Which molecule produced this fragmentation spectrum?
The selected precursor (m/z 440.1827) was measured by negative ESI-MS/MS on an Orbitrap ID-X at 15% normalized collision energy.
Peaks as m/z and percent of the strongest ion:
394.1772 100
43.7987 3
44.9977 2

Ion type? [M+HCOO]-
Formula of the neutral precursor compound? C22H25N3O4
Structure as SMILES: CCOc1ccccc1C(=O)N1CCCC1C(=O)Nc1cccc(C(=O)NC)c1
